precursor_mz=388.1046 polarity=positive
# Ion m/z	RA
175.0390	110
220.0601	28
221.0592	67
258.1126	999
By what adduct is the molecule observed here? [M+H]+. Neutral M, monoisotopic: 387.0986. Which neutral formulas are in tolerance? C17H14FN5O5 (-1.5 ppm), C9H19Cl2F4N7O (+2.3 ppm), C19H18ClN3O4 (-3.3 ppm), C14H21Cl2F6N (+4.6 ppm); 77 CHNOPSFCl formulas within 5 ppm. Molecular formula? C19H18ClN3O4. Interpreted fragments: 258.1126 C15H16NO3+; 175.0390 C10H7O3+. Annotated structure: COc1cccc2cc(C(=O)N3CCCC(Oc4ncc(Cl)cn4)C3)oc12. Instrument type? Orbitrap ID-X. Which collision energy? 20% (normalized).
